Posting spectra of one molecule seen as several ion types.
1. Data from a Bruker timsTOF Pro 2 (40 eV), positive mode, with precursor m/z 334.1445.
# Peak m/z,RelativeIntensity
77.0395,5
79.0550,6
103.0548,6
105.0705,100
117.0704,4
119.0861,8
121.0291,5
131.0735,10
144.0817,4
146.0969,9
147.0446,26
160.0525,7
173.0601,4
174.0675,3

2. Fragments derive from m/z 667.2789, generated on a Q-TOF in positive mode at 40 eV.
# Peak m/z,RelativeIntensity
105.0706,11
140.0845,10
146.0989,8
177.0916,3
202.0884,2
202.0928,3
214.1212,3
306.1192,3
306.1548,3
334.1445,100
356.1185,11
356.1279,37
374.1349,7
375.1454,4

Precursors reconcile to 333.1372 from 334.1445 as [M+H]+, 333.1358 from 667.2789 as [2M+H]+.
Q: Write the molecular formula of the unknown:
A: C21H19NO3
Q: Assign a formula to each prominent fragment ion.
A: from the [M+H]+ precursor, 147.0446 C9H7O2+, 146.0969 C10H12N+, 131.0735 C9H9N+, 105.0705 C8H9+, 79.0550 C6H7+
Q: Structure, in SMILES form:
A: Cc1ccc(CN(C(=O)c2cc(=O)c3ccccc3o2)C2CC2)cc1
Q: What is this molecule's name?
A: N-cyclopropyl-N-[(4-methylphenyl)methyl]-4-oxo-4H-chromene-2-carboxamide
